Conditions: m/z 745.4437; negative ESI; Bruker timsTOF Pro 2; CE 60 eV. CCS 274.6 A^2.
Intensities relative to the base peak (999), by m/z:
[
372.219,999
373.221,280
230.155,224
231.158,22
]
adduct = [2M-H]-
formula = C22H31NO4
fragments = 372.219 C22H30NO4-; 230.155 C15H20NO-
smiles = CC1(C)CCC(C)(C)c2cc(C(=O)NCC3(C(=O)O)CCOCC3)ccc21
